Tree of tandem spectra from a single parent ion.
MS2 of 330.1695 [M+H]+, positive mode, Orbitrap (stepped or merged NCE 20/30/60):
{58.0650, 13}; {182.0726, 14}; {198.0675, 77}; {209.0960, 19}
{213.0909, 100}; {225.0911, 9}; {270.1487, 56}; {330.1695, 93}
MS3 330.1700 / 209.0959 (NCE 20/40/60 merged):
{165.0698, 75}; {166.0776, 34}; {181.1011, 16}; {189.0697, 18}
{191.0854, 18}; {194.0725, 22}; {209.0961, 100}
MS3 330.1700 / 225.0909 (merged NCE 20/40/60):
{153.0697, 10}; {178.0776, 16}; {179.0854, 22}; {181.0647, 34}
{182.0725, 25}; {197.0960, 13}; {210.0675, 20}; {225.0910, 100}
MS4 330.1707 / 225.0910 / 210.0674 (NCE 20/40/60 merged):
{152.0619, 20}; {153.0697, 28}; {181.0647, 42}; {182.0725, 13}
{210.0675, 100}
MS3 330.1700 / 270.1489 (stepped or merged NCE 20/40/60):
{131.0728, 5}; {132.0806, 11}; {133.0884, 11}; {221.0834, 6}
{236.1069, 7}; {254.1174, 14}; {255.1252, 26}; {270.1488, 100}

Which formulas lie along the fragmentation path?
C19H24NO4+, minus C4H11NO3 gives C15H13O+
C19H24NO4+, minus C4H11NO2 gives C15H13O2+, minus CH3 gives C14H10O2+
C19H24NO4+, minus C2H4O2 gives C17H20NO2+
{"formula": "C19H23NO4", "name": "O-Acetylgalanthamine", "smiles": "COc1ccc2c3c1OC1CC(OC(C)=O)C=CC31CCN(C)C2", "reported_from": "Narcissus pseudonarcissus"}
